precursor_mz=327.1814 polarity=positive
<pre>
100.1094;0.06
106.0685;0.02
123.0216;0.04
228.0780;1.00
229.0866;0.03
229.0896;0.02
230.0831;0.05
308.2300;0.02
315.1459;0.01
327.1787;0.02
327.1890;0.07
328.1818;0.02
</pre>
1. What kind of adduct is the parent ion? [M+H]+
2. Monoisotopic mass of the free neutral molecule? 326.1743
3. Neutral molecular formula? C18H22N4O2
4. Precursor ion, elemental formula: C18H23N4O2+
5. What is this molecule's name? N-{4-[(3-methylpiperidin-1-yl)methyl]phenyl}-6-oxo-1,6-dihydropyridazine-3-carboxamide
6. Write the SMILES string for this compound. CC1CCCN(Cc2ccc(NC(=O)c3ccc(=O)[nH]n3)cc2)C1
7. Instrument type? Bruker timsTOF Pro 2
8. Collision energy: 20 eV
9. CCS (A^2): 189.1
